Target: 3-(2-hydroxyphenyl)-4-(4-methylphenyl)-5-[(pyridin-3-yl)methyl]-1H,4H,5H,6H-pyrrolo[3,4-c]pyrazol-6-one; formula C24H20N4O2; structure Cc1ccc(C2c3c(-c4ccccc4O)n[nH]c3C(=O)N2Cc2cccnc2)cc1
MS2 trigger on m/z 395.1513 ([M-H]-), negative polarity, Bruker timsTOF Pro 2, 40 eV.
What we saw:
118.030 = 1.000; 142.066 = 0.473; 233.099 = 0.134; 259.087 = 0.029; 261.102 = 0.088; 275.094 = 0.047; 352.145 = 0.036; 395.153 = 0.453
Ion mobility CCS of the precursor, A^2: 198.7
